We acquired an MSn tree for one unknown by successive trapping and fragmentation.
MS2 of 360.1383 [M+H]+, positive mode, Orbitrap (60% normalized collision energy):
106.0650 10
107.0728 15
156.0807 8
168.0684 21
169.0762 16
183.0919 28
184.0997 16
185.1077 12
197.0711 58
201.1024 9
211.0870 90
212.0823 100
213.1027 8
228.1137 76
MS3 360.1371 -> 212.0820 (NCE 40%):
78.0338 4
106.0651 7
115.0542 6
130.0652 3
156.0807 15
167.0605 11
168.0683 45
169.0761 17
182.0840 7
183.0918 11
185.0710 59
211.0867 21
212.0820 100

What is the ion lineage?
C18H22N3O3S+ -(C6H12O2S)-> C12H10N3O+
Which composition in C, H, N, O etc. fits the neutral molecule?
C18H21N3O3S
Predicted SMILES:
C1CC(NC(=O)c2ccc(N(C)c3ccccc3)nc2)CCS1(=O)=O
